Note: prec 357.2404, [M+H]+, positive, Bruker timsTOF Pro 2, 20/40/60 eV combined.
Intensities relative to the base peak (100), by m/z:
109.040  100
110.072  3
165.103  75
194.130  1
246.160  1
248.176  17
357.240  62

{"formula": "C19H28N6O", "smiles": "CC(CC)n1nc(C(=O)N2CCC(N(C)c3cccnn3)CC2)cc1C"}
